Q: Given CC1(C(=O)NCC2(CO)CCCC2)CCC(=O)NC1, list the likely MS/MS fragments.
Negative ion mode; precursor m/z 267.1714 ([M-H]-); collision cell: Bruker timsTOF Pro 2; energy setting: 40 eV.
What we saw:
97.066 (999) (C6H9O-) / 110.061 (440) (C6H8NO-) / 126.056 (360) (C6H8NO2-) / 155.083 (241) (C7H11N2O2-) / 167.082 (223) (C8H11N2O2-) / 267.172 (223) (C14H23N2O3-) / 265.157 (192) / 84.046 (130) (C4H6NO-) / 70.030 (108) (C3H4NO-) / 196.134 (100) (C11H18NO2-) / 164.107 (87) (C10H14NO-) / 238.146 (85) (C13H20NO3-) / 150.092 (70) (C9H12NO-) / 137.072 (59) (C7H9N2O-) / 194.117 (53) (C11H16NO2-) / 95.051 (36) (C6H7O-)
